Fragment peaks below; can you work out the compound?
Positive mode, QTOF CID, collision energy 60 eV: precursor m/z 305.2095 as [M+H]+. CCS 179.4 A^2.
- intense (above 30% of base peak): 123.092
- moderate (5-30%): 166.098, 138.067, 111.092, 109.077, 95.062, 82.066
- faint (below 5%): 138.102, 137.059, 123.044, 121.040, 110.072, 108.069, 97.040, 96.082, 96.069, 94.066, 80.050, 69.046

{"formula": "C15H24N6O", "smiles": "Cc1c(CNC(=O)Nc2c(C)nn(CC)c2C)c(C)nn1C"}
